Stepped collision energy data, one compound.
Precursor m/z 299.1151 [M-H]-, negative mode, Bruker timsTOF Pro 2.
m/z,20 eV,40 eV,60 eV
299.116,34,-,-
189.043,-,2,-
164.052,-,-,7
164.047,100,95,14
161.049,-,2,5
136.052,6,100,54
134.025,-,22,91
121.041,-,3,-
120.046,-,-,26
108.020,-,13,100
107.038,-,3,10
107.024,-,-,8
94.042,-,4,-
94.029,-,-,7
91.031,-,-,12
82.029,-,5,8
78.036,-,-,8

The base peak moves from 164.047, C7H6N3O2-, at the lowest energy to 108.020, C4H2N3O-, at the highest.
FRAGMENTS: 164.047 C7H6N3O2-; 136.052 C6H6N3O-; 134.025 C7H4NO2-; 120.046 C7H6NO-; 108.020 C4H2N3O-
FORMULA: C15H16N4O3
SMILES: COc1ccc(N2CC(C(=O)Nc3cn[nH]c3)CC2=O)cc1
